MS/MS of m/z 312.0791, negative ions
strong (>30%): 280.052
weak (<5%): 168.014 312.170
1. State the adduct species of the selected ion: [M-H]-
2. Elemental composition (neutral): C16H12FN3O3
3. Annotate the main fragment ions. 280.052 C15H7FN3O2-
4. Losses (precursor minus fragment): CH4O (methanol) to 280.052
5. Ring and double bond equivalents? 12
6. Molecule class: Benzophenones
7. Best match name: Flubendazole
8. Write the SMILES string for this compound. COC(=O)Nc1nc2ccc(C(=O)c3ccc(F)cc3)cc2[nH]1
9. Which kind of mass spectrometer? Orbitrap ID-X
10. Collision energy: NCE 30%
